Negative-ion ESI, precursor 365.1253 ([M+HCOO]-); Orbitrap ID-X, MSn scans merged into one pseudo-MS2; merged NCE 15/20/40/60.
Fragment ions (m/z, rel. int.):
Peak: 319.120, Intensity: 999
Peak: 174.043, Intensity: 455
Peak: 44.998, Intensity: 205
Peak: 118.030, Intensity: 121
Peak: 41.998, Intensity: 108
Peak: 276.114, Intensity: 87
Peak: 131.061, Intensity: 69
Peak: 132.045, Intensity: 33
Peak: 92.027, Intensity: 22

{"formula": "C18H16N4O2", "smiles": "Cn1c(CNC(=O)Cc2noc3ccccc23)nc2ccccc21"}
